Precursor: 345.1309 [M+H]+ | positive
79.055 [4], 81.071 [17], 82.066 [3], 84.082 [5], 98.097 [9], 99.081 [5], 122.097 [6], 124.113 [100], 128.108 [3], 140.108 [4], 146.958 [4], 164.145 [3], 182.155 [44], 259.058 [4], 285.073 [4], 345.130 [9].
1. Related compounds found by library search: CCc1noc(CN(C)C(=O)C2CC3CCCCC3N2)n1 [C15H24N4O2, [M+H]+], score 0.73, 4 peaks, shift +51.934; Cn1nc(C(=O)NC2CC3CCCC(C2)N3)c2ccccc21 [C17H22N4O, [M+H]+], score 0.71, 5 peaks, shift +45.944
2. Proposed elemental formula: C15H24N2O3S2
3. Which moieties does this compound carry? tertiary amine; sulfonamide; piperidine; thiophene
4. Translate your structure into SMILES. CC1CCC(CN2CCC(NS(=O)(=O)c3cccs3)CC2)O1
5. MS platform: Bruker timsTOF Pro 2
6. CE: 40 eV
7. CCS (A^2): 177.6
